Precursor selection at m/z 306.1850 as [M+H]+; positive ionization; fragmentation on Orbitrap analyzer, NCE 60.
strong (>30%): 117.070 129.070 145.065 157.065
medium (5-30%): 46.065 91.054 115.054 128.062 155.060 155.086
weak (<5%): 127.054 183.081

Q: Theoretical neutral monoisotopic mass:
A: 305.1780
Q: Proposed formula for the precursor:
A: C21H24NO+
Q: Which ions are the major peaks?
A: 157.065 C11H9O+; 145.065 C10H9O+; 129.070 C10H9+
Q: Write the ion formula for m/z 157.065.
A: C11H9O+
Q: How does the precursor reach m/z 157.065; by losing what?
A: C10H15N
Q: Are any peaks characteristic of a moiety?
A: 91.054 = benzyl/tropylium
Q: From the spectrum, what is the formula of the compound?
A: C21H23NO
Q: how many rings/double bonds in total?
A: 11
Q: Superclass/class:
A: Benzenoids > Naphthalenes
Q: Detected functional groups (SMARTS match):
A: tertiary amine; benzene ring
Q: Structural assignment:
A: CN(C)C(CCOc1cccc2ccccc12)c1ccccc1
Q: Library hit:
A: Dapoxetine
